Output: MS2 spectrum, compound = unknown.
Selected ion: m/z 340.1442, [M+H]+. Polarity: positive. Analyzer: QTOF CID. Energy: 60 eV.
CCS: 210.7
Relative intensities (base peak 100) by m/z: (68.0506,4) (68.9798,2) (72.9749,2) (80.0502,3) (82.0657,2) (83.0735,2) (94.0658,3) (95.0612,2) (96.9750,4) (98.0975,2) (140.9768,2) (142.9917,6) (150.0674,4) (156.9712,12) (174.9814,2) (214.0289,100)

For [M+H]+ the neutral molecule weighs 340.1442 - 1.0073 = 339.1369.
We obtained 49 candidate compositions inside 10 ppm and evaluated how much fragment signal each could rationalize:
C14H21N5O3S +1.2 ppm, 100%
C11H22FN5O4S -2.2 ppm, 100%
C12H26N3O4PS -3.7 ppm, 100%
C10H21N5O8 -6.2 ppm, 94%
Fragment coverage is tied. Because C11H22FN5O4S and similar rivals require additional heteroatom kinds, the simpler C14H21N5O3S is chosen (+1.2 ppm; RDBE 7).
Observed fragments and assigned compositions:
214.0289 C7H8N3O3S+, loss of C7H14N2
156.9712 C4HN2O3S+, loss of C10H21N3
150.0674 C7H8N3O+, loss of C7H14N2O2S
142.9917 C4H3N2O2S+, loss of C10H19N3O
68.0506 C4H6N+, loss of C10H16N4O3S
Pieces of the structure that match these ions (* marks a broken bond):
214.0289 *C(=O)c1cc2n(n1)CCN(C)S2(=O)=O
The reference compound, N(C)(C)C1C2CN(C(=O)c3cc4n(n3)CCN(C)S4(=O)=O)CC21, has the formula C14H21N5O3S.
